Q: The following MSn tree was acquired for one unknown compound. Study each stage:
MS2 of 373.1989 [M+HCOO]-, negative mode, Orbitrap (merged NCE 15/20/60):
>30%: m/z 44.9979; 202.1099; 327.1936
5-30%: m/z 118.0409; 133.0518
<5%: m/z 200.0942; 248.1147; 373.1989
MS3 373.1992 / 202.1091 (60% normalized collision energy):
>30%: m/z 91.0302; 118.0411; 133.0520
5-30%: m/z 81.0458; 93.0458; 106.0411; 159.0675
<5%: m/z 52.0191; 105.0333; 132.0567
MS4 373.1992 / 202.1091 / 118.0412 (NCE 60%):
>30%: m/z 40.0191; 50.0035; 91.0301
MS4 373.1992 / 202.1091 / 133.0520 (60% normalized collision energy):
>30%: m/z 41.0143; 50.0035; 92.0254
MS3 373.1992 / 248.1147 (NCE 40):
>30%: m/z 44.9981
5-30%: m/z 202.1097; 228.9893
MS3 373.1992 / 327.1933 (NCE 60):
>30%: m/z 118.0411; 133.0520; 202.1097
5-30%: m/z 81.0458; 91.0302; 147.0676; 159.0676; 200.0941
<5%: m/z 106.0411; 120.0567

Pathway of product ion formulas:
C18H25N6O3-, minus C8H13NO3 gives C10H12N5-, minus C4H8N2 gives C6H4N3-
C18H25N6O3-, minus C8H13NO3 gives C10H12N5-, minus C4H7N gives C6H5N4-
C18H25N6O3-, minus CH2O2 gives C17H23N6O-
formula: C17H24N6O
smiles: CC1CCCC1NC(=O)N1CCC(Nc2ccc3nccn3n2)C1
